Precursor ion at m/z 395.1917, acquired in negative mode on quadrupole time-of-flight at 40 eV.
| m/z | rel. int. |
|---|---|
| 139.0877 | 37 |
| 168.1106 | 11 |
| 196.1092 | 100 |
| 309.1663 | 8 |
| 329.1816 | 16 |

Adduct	[M+HCOO]-
Candidate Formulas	C15H25F3N4O2 (+1.5 ppm), C18H27FN4S (-1.6 ppm), C13H22N10O2 (+2.2 ppm), C17H31FO4S (+2.3 ppm), C12H27ClN8O2 (-3.0 ppm); 37 CHNOPSFCl formulas within 10 ppm
Formula	C15H25F3N4O2
Rdbe	4
Smiles	CNC(=O)CN1CCC(NC(=O)N2CCCC(C(F)(F)F)C2)CC1
